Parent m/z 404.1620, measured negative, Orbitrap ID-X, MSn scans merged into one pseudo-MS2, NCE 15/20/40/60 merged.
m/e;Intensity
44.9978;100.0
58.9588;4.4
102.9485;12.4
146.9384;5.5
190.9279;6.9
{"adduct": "[M+HCOO]-", "formula": "C19H22FN3O3", "fragments": "44.9978 CHO2-", "class": "Quinolines and derivatives / Quinoline carboxylic acids", "name": "Enrofloxacin", "smiles": "C1CN(CC)CCN1c1cc2c(cc1F)c(=O)c(C(=O)O)cn2C1CC1"}
